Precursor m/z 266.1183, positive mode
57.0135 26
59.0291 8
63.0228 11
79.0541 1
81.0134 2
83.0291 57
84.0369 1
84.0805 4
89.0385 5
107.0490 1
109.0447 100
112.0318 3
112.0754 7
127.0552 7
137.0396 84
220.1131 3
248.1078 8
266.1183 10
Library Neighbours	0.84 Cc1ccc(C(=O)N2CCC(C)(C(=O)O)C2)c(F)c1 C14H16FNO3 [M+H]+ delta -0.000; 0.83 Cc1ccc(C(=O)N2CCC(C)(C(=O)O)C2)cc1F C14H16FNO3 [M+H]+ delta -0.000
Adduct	[M+H]+
Formula	C14H16FNO3
Neutral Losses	H2O (water) to 248.1078
Diagnostic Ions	109.0447 = fluorobenzyl, 84.0805 = tetrahydropyridinium (piperidine type)
Groups	carboxylic acid, amide, benzene ring, piperidine, aryl fluoride
Smiles	Cc1cc(C(=O)N2CCCC(C(=O)O)C2)ccc1F
Instrument	Orbitrap ID-X, MSn scans merged into one pseudo-MS2
Collision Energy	NCE 20/30/40/60 merged
